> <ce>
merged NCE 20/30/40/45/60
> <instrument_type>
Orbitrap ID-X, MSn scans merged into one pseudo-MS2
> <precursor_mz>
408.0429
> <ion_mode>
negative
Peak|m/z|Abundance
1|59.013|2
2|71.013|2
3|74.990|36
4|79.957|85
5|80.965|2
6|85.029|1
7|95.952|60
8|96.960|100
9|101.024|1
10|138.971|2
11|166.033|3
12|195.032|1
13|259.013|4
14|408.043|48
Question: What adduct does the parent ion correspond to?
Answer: [M-H]-
Question: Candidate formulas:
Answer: C14H19NO9S2 (+0.1 ppm), C19H7N9OS (+1.8 ppm), C18H12ClN7OS (-2.6 ppm); 118 CHNOPSFCl formulas within 5 ppm
Question: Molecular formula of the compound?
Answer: C14H19NO9S2
Question: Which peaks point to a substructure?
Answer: 96.960 = hydrogen sulfate, 79.957 = SO3 radical anion
Question: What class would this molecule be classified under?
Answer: Organic oxygen compounds / Organooxygen compounds
Question: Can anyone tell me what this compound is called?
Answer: Glucotropaeolin
Question: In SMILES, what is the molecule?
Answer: O=S(=O)(O)ON=C(Cc1ccccc1)SC1OC(CO)C(O)C(O)C1O
Question: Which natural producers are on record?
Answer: Lepidium sativum, Lepidium meyenii, Vasconcellea chilensis, Vasconcellea cauliflora and others
